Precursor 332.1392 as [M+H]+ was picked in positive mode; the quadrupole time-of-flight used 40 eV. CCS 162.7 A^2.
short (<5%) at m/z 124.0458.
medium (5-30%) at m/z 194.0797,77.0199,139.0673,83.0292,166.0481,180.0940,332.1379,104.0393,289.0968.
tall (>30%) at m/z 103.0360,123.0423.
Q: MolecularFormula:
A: C15H17F4N3O
Q: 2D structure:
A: O=C(N1CCN(c2ccc(F)cn2)CC1)C1(C(F)(F)F)CCC1
